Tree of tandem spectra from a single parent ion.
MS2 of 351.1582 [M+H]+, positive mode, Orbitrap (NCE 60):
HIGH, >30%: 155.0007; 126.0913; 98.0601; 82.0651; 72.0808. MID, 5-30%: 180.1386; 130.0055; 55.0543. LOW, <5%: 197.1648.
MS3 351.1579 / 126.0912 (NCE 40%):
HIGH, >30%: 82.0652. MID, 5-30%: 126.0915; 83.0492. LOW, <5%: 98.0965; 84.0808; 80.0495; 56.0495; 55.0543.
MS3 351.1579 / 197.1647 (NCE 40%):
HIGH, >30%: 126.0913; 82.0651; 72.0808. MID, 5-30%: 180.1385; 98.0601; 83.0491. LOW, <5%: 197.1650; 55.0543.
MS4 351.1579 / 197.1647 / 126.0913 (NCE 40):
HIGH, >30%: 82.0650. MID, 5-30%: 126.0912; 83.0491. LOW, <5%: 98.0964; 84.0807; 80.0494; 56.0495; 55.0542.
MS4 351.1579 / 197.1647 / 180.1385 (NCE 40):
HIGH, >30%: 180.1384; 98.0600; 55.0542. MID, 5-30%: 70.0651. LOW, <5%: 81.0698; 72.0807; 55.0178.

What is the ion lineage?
C17H24ClN4O2+, minus C10H12ClN3O gives C7H12NO+
C17H24ClN4O2+, minus C6H3ClN2O gives C11H21N2O+, minus C4H9N gives C7H12NO+
C17H24ClN4O2+, minus C6H3ClN2O gives C11H21N2O+, minus H3N gives C11H18NO+
Q: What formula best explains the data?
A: C17H23ClN4O2
Q: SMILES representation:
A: c1(Cl)ccnc(NC(=O)N2CCC(CC(=O)N3CCCC3)CC2)c1
